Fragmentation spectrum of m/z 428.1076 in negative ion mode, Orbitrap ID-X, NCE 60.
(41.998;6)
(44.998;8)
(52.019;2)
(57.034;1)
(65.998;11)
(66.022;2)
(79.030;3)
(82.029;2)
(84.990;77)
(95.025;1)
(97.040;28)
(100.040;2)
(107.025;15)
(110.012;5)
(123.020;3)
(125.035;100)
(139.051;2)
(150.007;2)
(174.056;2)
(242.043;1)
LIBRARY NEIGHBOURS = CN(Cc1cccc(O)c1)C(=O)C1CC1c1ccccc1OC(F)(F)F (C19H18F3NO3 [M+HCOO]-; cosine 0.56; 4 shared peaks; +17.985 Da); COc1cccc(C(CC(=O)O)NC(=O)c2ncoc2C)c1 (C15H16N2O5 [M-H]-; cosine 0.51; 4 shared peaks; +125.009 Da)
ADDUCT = [M+HCOO]-
FORMULA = C17H16F3N3O4
FRAGMENTS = 125.035 C5H5N2O2-; 110.012 C4H2N2O2-; 107.025 C5H3N2O-; 97.040 C4H5N2O-; 84.990 CF3O-; 79.030 C4H3N2-; 44.998 CHO2-; 41.998 CNO-
SMILES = n1(CC(=O)NC2(c3ccc(OC(F)(F)F)cc3)CC2)cc(C(=O)OC)cn1
